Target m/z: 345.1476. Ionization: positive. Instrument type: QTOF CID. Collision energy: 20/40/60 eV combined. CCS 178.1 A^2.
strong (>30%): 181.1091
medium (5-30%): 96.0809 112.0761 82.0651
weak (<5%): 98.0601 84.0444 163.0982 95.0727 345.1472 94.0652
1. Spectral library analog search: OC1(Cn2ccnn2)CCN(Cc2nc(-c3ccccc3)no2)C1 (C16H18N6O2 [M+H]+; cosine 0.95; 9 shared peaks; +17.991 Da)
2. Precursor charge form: [M+H]+
3. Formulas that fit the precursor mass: C13H18F2N6O3 (-1.5 ppm), C16H17FN6O2 (+1.8 ppm), C23H20O3 (-2.7 ppm), C14H29ClO5S (-6.1 ppm); 71 CHNOPSFCl formulas within 10 ppm
4. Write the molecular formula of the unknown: C16H17FN6O2
5. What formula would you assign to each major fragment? 163.0982 C8H11N4+, 112.0761 C6H10NO+, 98.0601 C5H8NO+, 96.0809 C6H10N+, 84.0444 C4H6NO+, 82.0651 C5H8N+
6. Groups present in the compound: alcohol, tertiary amine, benzene ring, pyrrolidine, aryl fluoride
7. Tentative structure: n1oc(CN2CCC(O)(Cn3ccnn3)C2)nc1-c1ccccc1F
